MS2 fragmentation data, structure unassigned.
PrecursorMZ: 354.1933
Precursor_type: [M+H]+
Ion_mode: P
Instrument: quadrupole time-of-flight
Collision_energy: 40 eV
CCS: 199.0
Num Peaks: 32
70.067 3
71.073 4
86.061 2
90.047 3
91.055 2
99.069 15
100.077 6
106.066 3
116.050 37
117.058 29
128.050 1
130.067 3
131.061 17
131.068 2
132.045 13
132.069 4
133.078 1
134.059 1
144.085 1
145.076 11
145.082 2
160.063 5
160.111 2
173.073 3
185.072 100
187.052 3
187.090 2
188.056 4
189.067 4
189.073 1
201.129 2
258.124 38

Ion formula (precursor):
C19H24N5O2+
Identify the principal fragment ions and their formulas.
258.124 C14H16N3O2+, 189.067 C10H9N2O2+, 185.072 C11H9N2O+, 145.076 C9H9N2+, 132.069 C8H8N2+, 131.061 C8H7N2+, 100.077 C5H10NO+, 71.073 C4H9N+
m/z 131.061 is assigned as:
C8H7N2+
Which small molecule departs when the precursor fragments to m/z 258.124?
C5H8N2
Diagnostic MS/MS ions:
91.055 = benzyl/tropylium
Anyone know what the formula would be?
C19H23N5O2
Unsaturation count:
11
What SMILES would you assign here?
Cc1cc(C)n(Cc2ccc(-c3noc(C4CNCC(C)O4)n3)cc2)n1
